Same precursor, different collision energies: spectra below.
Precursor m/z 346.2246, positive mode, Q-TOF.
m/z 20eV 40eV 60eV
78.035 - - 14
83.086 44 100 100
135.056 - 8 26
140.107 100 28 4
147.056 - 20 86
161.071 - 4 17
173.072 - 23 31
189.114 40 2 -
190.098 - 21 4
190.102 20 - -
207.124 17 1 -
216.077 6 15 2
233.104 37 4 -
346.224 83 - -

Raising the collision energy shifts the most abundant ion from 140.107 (C8H14NO+) to 83.086 (C6H11+).
Question: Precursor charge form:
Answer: [M+H]+
Question: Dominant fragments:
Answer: 233.104 C11H13N4O2+, 216.077 C11H10N3O2+, 207.124 C10H15N4O+, 190.098 C10H12N3O+, 189.114 C10H13N4+, 173.072 C10H9N2O+, 161.071 C9H9N2O+, 147.056 C8H7N2O+
Question: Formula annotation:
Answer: C18H27N5O2
Question: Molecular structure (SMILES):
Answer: CN(C(=O)N1CCN(c2ncccc2C(N)=O)CC1)C1CCCCC1
